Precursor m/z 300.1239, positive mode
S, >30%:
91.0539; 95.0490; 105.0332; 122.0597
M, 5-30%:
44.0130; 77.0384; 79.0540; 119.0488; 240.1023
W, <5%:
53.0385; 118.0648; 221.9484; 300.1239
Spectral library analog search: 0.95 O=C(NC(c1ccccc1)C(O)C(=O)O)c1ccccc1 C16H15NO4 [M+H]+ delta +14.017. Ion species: [M+H]+. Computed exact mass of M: 299.1158. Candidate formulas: C10H17N7O2S (+0.6 ppm), C17H17NO4 (+2.9 ppm), C15H19F2NOS (+3.6 ppm); 14 CHNOPSFCl formulas within 5 ppm. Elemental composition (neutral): C17H17NO4. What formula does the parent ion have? C17H18NO4+. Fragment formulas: 122.0597 C7H8NO+, 105.0332 C7H5O+, 91.0539 C7H7+. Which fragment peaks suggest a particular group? 105.0332 = benzoyl; 91.0539 = benzyl/tropylium; 77.0384 = phenyl. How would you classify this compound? Benzoic acids and derivatives. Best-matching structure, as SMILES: COC(=O)C(O)C(NC(=O)c1ccccc1)c1ccccc1. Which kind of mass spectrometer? Orbitrap ID-X. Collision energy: NCE 15/20/60 merged.
